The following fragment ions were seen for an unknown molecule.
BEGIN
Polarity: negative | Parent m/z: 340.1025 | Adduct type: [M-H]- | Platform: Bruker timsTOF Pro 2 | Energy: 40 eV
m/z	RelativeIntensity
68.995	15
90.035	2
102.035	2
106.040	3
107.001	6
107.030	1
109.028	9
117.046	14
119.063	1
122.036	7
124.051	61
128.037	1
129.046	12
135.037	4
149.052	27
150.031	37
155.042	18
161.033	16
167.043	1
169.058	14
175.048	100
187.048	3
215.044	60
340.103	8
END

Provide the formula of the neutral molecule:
C14H14F3N5O2
Give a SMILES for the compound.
Cn1nc(NC(=O)Cn2nc(C(F)(F)F)c3c2CCC3)ccc1=O
